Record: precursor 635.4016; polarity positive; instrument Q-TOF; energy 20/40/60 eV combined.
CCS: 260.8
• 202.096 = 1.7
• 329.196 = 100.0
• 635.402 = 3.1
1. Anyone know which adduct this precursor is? [2M+Na]+
2. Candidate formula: C16H26N4O2
3. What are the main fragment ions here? 329.196 C16H26N4NaO2+
4. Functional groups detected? urea, pyrrolidine, pyrazole
5. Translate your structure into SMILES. CC(C)CCn1ccc(NC(=O)N2CCC3(CCOC3)C2)n1
